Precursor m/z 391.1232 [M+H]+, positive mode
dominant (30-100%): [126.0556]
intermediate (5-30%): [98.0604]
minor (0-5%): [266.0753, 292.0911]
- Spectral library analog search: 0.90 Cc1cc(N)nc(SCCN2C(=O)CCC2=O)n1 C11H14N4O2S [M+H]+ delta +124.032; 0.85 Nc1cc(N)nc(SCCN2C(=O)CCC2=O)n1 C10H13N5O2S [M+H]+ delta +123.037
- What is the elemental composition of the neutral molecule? C21H18N4O2S
- Can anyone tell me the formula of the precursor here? C21H19N4O2S+
- Determine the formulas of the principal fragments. 126.0556 C6H8NO2+, 98.0604 C5H8NO+
- Which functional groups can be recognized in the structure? imide, thioether, benzene ring
- Structure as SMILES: O=C1CCC(=O)N1CCSc1nnc(-c2ccccc2)c(-c2ccccc2)n1
- Instrument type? Bruker timsTOF Pro 2
- CE: 40 eV
- Collision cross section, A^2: 195.2
